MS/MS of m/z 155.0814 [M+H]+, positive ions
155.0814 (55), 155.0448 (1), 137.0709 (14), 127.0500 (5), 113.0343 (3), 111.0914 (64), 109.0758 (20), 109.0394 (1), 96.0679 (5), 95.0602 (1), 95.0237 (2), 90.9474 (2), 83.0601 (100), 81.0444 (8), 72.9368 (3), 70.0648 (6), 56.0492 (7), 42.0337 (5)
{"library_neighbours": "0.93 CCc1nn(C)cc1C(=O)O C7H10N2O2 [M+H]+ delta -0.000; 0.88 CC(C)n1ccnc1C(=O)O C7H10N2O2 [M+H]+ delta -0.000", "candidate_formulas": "C7H10N2O2 (-0.7 ppm)", "formula": "C7H10N2O2", "precursor_ion": "C7H11N2O2+", "smiles": "CCc1c(C(=O)O)cnn1C", "instrument": "Orbitrap ID-X", "collision_energy": "NCE 30%"}
